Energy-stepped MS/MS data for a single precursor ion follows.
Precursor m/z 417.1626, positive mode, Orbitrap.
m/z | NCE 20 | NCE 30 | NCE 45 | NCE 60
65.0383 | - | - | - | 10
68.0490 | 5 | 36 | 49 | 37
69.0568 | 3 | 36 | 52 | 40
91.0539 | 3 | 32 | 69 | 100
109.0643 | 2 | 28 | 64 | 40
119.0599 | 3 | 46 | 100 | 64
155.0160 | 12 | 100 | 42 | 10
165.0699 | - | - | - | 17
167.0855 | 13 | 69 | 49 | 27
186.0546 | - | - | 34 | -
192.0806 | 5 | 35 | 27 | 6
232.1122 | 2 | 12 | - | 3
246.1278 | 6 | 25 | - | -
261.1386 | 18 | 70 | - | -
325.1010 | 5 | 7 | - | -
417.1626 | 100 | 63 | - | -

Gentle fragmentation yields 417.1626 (C25H25N2O2S+) as the main ion, while stronger fragmentation makes 91.0539 (C7H7+) the main ion.
1. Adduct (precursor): [M+H]+
2. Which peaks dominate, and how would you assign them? 261.1386 C18H17N2+, 246.1278 C18H16N+, 232.1122 C17H14N+, 192.0806 C14H10N+, 167.0855 C13H11+, 165.0699 C13H9+, 155.0160 C7H7O2S+, 91.0539 C7H7+
3. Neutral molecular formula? C25H24N2O2S
4. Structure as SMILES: Cc1ccc(S(=O)(=O)N2CCC(C(C#N)(c3ccccc3)c3ccccc3)C2)cc1
